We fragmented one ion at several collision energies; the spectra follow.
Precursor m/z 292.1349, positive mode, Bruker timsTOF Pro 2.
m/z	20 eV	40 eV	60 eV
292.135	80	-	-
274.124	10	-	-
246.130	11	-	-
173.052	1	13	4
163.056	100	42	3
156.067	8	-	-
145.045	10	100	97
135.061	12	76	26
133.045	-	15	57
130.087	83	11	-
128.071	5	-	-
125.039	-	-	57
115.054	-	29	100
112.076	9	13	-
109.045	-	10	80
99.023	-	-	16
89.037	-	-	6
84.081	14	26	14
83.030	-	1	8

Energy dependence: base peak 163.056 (C10H8FO+) at low CE -> 115.054 (C9H7+) at high CE.
adduct	[M+H]+
fragments	246.130 C15H17FNO+; 163.056 C10H8FO+; 145.045 C10H6F+; 135.061 C9H8F+; 133.045 C9H6F+; 130.087 C6H12NO2+; 115.054 C9H7+; 112.076 C6H10NO+
formula	C16H18FNO3
smiles	CC1(C(=O)O)CCN(C(=O)C2CC2c2cccc(F)c2)C1
